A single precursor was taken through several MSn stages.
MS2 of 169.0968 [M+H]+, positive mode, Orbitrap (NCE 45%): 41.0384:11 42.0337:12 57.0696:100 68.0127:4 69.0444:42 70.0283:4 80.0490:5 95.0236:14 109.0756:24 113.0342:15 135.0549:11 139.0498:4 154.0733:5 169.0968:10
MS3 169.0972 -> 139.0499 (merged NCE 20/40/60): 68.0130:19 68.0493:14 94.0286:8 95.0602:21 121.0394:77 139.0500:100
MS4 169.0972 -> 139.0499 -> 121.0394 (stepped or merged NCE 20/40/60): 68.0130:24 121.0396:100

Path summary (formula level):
C8H13N2O2+ -(C2H6)-> C6H7N2O2+ -(H2O)-> C6H5N2O+
Molecular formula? C8H12N2O2
Structure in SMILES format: CC(C)(C)c1[nH]ncc1C(=O)O
